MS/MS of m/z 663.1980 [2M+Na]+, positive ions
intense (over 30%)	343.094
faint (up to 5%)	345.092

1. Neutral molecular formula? C15H17ClN4O2
2. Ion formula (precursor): C30H34Cl2N8NaO4+
3. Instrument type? Bruker timsTOF Pro 2
4. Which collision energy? 40 eV
5. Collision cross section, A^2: 263.3
